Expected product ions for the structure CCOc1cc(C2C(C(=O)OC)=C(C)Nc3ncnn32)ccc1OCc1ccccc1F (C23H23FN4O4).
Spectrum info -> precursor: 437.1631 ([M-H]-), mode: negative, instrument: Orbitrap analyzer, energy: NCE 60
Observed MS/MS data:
133.052 11, 147.067 11, 163.062 10, 191.056 20, 211.061 27, 212.069 21, 223.061 24, 239.056 100, 240.064 99, 266.043 10, 267.050 39, 268.058 96, 269.066 30, 269.102 18, 283.082 12, 297.097 67
